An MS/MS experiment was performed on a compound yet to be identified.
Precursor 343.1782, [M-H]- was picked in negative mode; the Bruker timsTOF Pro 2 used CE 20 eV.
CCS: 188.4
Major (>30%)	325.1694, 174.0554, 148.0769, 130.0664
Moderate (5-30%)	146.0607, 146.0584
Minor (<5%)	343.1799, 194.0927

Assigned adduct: [M-H]-. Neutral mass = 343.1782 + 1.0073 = 344.1855 Da.
Within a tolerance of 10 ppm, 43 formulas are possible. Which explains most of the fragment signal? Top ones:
C11H24N10OS -0.1 ppm, 100%
C18H24N4O3 +1.8 ppm, 100%
C13H25ClN8O +4.3 ppm, 100%
C12H25N8O2P +4.8 ppm, 100%
Rather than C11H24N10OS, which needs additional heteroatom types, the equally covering C18H24N4O3 is selected (+1.8 ppm, RDBE 9).
Going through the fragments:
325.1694 C18H21N4O2-, loss of water (H2O)
194.0927 C9H12N3O2-, loss of C9H11NO
174.0554 C10H8NO2-, loss of C8H15N3O
148.0769 C9H10NO-, loss of C9H13N3O2
146.0607 C9H8NO-, loss of C9H15N3O2
130.0664 C9H8N-, loss of C9H15N3O3
Compound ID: 1-[(1S,2R)-2-hydroxy-2,3-dihydro-1H-inden-1-yl]-3-[1-(2-methoxyethyl)-3,5-dimethyl-1H-pyrazol-4-yl]urea; molecular formula C18H24N4O3; SMILES COCCn1nc(C)c(NC(=O)NC2c3ccccc3CC2O)c1C
